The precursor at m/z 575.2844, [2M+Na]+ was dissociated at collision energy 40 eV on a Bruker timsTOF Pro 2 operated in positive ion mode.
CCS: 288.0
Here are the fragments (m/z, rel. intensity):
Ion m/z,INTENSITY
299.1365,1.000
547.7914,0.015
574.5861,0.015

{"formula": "C15H20N2O3"}
